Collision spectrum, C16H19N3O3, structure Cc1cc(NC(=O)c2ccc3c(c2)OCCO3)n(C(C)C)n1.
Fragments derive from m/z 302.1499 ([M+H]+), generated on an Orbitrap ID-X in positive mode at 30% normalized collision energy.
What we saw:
High [30-100%]: 242.092 [C13H12N3O2+], 260.103 [C13H14N3O3+] | Mid [5-30%]: 105.070 [C8H9+], 124.050 [C5H6N3O+], 163.039 [C9H7O3+], 302.150 [C16H20N3O3+] | Low [0-5%]: 131.085, 137.059 [C8H9O2+]
